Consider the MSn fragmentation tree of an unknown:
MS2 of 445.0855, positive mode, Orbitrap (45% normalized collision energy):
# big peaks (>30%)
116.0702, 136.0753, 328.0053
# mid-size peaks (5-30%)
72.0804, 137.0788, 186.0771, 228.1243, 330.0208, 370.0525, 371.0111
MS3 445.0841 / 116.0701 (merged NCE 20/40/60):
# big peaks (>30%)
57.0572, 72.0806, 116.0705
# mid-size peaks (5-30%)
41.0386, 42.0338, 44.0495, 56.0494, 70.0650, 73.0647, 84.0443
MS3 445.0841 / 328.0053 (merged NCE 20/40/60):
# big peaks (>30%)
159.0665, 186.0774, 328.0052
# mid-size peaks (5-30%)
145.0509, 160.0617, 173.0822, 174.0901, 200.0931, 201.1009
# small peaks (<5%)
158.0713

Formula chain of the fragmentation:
C15H22IN6O2+, minus C10H12IN5 gives C5H10NO2+
C15H22IN6O2+, minus C5H11NO2 gives C10H11IN5+
Adduct: [M+H]+
What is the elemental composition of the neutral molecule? C15H21IN6O2
Which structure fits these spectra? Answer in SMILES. COC(=O)NC(C)CNc1nccc(-c2cn(C(C)C)nc2I)n1
